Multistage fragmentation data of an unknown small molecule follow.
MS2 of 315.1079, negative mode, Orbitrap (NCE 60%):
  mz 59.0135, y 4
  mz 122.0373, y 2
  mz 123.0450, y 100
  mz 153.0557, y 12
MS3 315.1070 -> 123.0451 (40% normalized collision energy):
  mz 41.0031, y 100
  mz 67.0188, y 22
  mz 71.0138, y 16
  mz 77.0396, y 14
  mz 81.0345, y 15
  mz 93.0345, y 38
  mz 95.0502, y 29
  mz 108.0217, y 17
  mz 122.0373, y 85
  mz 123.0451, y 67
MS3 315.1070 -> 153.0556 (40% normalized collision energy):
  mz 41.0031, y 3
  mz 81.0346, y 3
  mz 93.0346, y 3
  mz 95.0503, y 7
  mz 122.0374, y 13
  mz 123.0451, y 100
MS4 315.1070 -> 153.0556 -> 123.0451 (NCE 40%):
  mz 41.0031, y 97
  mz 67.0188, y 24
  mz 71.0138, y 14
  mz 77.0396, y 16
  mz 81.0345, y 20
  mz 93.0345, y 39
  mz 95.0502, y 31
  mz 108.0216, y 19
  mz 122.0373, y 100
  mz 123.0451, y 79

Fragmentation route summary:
C14H19O8- -(C7H12O6)-> C7H7O2-
C14H19O8- -(C6H10O5)-> C8H9O3- -(CH2O)-> C7H7O2-
1. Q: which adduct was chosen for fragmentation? [M-H]-
2. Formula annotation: C14H20O8
3. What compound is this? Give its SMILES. C1(O)C(Oc2ccc(CCO)cc2O)OC(CO)C(O)C1O
4. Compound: 2-Hydroxy-4-(2-hydroxyethyl)phenyl-beta-D-glucopyranoside
5. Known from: Olea europaea
